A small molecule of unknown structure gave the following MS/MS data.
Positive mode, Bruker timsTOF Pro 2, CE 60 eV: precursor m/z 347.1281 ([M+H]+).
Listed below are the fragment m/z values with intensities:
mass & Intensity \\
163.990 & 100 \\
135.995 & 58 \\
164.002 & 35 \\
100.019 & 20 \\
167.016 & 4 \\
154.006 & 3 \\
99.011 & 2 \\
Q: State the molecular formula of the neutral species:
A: C17H19ClN4O2
Q: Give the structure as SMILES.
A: c1c(C#N)ccc(Cl)c1C(=O)N1CCC2C(C1)NC(=O)N2C(C)C
